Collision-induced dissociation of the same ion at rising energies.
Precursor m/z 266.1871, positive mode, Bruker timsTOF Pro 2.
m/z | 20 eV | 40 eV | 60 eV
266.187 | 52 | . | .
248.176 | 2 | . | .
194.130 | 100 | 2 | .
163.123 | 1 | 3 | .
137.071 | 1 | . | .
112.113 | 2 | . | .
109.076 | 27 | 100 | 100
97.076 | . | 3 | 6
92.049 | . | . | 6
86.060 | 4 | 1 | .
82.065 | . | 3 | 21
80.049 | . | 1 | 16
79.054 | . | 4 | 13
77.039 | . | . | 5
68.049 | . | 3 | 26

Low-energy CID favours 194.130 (C10H16N3O+), whereas high-energy CID favours 109.076 (C6H9N2+).
{"adduct": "[M+H]+", "fragments": "194.130 C10H16N3O+; 109.076 C6H9N2+; 82.065 C5H8N+; 80.049 C5H6N+; 79.054 C6H7+; 68.049 C4H6N+", "formula": "C14H23N3O2", "smiles": "C1C(C)OCC(C)(C)N1C(=O)Cn1nc(C)cc1C", "name": "2-(3,5-dimethyl-1H-pyrazol-1-yl)-1-(2,5,5-trimethylmorpholin-4-yl)ethan-1-one"}
